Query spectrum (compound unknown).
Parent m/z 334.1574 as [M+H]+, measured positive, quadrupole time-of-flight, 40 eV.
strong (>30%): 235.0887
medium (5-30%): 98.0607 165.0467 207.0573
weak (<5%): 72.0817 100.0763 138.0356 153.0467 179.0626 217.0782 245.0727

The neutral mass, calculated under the [M+H]+ assumption, is 334.1574 - 1.0073 = 333.1501 Da.
Mass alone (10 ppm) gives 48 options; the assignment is C17H20FN3O3, error +3.8 ppm, RDBE 9.
Which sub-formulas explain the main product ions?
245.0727 C13H10FN2O2+, loss of C4H11NO
235.0887 C12H12FN2O2+, loss of C5H9NO
207.0573 C10H8FN2O2+, loss of C7H13NO
165.0467 C8H6FN2O+, loss of C9H15NO2
98.0607 C5H8NO+, loss of C12H13FN2O2
Portions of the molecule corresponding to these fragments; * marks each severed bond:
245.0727 *C(=O)C1(*)CCCN(c2nc3cc(F)ccc3o2)C1
235.0887 *C1(O)CCCN(c2nc3cc(F)ccc3o2)C1
98.0607 *C(=O)N1CCCC1
ID: O=C(N1CCCC1)C1(O)CCCN(c2nc3cc(F)ccc3o2)C1  FORMULA: C17H20FN3O3
